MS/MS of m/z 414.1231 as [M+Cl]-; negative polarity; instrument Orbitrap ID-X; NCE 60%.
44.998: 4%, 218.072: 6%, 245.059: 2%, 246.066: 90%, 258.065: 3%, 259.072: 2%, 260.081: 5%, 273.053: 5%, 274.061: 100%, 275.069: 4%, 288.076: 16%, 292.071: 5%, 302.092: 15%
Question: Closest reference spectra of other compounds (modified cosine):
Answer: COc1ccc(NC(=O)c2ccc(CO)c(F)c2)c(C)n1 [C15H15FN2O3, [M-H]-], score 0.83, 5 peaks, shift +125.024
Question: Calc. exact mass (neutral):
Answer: 379.1532
Question: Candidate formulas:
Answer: C21H21N3O4 (+1.3 ppm), C17H28F2NO2PS (-2.5 ppm), C17H25F3NO3P (+3.4 ppm), C12H26N7O3PS (-4.9 ppm); 45 CHNOPSFCl formulas within 5 ppm
Question: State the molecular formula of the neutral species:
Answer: C21H21N3O4
Question: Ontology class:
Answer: Organoheterocyclic compounds > Diazanaphthalenes > Benzodiazines
Question: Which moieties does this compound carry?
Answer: alcohol; methoxy; aniline nitrogen; benzene ring; pyrimidine; alkyne
Question: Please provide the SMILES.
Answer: C#Cc1cccc(Nc2ncnc3cc(OCCOC)c(OCCO)cc23)c1
